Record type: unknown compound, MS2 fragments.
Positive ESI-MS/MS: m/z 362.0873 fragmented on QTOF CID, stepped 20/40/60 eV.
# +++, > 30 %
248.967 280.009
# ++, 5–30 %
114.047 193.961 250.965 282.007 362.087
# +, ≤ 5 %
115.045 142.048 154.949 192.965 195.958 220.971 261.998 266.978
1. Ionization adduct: [M+H]+
2. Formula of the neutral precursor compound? C17H20BrN3O
3. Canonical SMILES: c1(-c2cc(C(=O)N(C)C3CCCCC3)n[nH]2)ccc(Br)cc1
